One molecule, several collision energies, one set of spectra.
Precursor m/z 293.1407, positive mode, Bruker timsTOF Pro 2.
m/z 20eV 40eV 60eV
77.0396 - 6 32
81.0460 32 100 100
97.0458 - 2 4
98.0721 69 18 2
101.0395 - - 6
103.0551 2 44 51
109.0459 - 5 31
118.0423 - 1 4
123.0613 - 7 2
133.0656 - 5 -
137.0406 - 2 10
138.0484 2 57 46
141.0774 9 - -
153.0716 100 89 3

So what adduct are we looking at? [M+H]+. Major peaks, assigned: 153.0716 C9H10FO+, 109.0459 C7H6F+, 98.0721 C4H8N3+. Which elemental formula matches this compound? C14H17FN4O2. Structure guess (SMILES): COc1ccc(F)cc1C(C)NC(=O)NCc1cc[nH]n1.
